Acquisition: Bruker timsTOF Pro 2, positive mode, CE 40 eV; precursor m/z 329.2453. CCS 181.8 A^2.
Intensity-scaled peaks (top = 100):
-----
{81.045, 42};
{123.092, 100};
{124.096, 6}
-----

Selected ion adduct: [M+H]+. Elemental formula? C18H28N6. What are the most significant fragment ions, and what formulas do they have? 123.092 C7H11N2+, 81.045 C4H5N2+. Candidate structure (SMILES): CCCn1cc(CN2CCCN(c3nc(C)cnc3C)CC2)cn1.
